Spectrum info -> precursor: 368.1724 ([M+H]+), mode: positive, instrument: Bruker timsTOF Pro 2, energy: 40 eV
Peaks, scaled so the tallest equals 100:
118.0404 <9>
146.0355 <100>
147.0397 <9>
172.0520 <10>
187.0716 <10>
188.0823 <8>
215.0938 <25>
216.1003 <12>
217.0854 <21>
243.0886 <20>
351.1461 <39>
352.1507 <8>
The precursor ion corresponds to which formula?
C19H22N5O3+
Which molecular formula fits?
C19H21N5O3
Sum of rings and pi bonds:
12
What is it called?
N7-[2-(3-methylphenoxy)butyl]pyrazolo[1,5-a]pyrimidine-3,7-dicarboxamide
Candidate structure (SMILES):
CCC(CNC(=O)c1ccnc2c(C(N)=O)cnn12)Oc1cccc(C)c1
